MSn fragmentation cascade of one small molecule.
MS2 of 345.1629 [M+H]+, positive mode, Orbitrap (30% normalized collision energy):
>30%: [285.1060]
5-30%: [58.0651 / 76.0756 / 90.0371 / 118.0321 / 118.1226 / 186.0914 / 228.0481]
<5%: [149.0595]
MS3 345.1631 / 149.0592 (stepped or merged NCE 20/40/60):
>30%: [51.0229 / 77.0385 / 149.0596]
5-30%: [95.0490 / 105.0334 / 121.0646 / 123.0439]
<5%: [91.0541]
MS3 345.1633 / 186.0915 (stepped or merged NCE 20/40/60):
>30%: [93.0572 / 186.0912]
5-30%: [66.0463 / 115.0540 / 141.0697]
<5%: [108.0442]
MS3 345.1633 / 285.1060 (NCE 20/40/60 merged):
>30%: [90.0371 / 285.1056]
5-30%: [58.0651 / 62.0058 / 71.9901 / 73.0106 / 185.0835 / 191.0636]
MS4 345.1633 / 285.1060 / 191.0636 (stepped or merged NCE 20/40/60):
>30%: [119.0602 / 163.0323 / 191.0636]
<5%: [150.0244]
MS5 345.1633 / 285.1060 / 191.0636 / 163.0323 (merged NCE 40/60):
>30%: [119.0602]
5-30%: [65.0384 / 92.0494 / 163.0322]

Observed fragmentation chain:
C19H25N2O2S+, minus C7H13NOS gives C12H12NO+
C19H25N2O2S+, minus C3H8O gives C16H17N2OS+, minus C6H6O gives C10H11N2S+, minus C2H4 gives C8H7N2S+
1. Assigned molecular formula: C19H24N2O2S
2. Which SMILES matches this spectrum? CC(C)OCCCNC(=S)Nc1ccc(Oc2ccccc2)cc1
